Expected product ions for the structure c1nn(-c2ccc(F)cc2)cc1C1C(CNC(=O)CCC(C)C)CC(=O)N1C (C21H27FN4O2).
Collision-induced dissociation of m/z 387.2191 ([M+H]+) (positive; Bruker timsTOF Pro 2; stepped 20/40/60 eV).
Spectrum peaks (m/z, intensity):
Dominant (over 30%): [110.060 [C6H8NO+] 213.082 [C13H10FN2+] 260.119 [C14H15FN3O+] 272.119 [C15H15FN3O+]]
Intermediate (5 to 30%): [174.071 175.068 [C10H8FN2+] 186.069 198.070 199.068 [C12H8FN2+] 200.075 [C12H9FN2+] 201.082 [C12H10FN2+] 215.098 [C13H12FN2+] 229.077 [C13H10FN2O+] 241.077 [C14H10FN2O+] 258.104 [C14H13FN3O+] 387.219 [C21H28FN4O2+]]
Ion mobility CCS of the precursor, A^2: 204.5
